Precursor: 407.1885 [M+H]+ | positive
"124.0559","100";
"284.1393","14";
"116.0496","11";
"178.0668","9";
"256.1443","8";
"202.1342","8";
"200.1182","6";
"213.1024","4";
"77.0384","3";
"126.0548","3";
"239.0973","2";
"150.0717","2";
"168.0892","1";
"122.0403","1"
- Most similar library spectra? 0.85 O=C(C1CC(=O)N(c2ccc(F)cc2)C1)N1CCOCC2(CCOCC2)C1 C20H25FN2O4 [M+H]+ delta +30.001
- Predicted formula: C23H23FN4O2
- Fragmentation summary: 284.1393 C16H18N3O2+, 256.1443 C15H18N3O+, 178.0668 C10H9FNO+, 124.0559 C7H7FN+, 116.0496 C8H6N+
- Predicted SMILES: N#Cc1ccc(CN2CCN(C(=O)C3CC(=O)N(c4ccccc4F)C3)CC2)cc1
- MS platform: Bruker timsTOF Pro 2
- CE: 40 eV
- Collision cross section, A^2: 191.2
